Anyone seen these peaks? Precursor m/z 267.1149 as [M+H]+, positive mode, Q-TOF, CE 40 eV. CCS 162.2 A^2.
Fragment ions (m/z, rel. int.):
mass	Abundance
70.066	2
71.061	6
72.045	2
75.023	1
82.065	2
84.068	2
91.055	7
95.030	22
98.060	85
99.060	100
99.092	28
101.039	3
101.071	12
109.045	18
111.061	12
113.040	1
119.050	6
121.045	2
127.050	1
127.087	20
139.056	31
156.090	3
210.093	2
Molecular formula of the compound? C13H15FN2O3. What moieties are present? amide, lactam, benzene ring, piperazine, aryl fluoride. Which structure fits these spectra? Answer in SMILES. CC(Oc1cccc(F)c1)C(=O)N1CCNC(=O)C1.
